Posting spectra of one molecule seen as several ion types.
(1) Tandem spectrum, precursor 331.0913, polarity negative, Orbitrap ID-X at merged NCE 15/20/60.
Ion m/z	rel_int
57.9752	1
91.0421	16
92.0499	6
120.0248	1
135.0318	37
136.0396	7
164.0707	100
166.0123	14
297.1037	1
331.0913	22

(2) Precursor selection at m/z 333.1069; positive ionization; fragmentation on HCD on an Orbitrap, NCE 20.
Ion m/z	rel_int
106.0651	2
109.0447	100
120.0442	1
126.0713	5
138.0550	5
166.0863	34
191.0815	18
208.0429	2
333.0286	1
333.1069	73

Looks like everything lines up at 332.0986 from 331.0913 as [M-H]-; 332.0996 from 333.1069 as [M+H]+ neutral.
formula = C17H17FN2O2S
fragments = from the [M+H]+ precursor, 166.0863 C9H12NO2+, 138.0550 C7H8NO2+, 126.0713 C7H9FN+, 109.0447 C7H6F+
smiles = CCOC(=O)c1ccc(NC(=S)NCc2ccc(F)cc2)cc1
